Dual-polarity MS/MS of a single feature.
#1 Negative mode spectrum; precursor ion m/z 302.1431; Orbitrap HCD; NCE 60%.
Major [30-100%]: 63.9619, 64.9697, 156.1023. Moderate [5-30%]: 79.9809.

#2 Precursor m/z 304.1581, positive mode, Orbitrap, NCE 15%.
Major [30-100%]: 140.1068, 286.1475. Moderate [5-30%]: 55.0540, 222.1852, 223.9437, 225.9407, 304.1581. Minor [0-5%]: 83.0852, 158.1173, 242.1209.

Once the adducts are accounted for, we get 303.1504 from 302.1431 as [M-H]-, 303.1508 from 304.1581 as [M+H]+.
Molecular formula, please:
C14H25NO4S
Annotate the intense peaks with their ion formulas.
from the [M+H]+ precursor, 286.1475 C14H24NO3S+, 242.1209 C12H20NO2S+, 158.1173 C8H16NO2+, 140.1068 C8H14NO+, 55.0540 C4H7+
Write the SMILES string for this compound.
O=C(O)CCC1CCCN(S(=O)(=O)CCC2CCC2)C1
